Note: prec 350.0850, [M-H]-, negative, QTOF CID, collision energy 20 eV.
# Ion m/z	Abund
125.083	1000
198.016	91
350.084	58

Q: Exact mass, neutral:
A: 351.0921
Q: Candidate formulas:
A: C15H18ClN5OS (+0.6 ppm), C11H19FN5O3PS (-2.1 ppm), C11H17N3O10 (+2.5 ppm), C7H14ClF4N9O (-6.6 ppm), C16H16F2N3O2P (-7.2 ppm); 99 CHNOPSFCl formulas within 10 ppm
Q: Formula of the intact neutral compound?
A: C15H18ClN5OS
Q: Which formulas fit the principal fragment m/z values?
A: 198.016 C9H9ClNS-; 125.083 C5H9N4-
Q: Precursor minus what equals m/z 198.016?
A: C6H8N4O
Q: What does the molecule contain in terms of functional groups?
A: urea; thioether; benzene ring; aryl chloride
Q: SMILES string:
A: CCc1nc(CNC(=O)NC2CCSc3ccc(Cl)cc32)n[nH]1
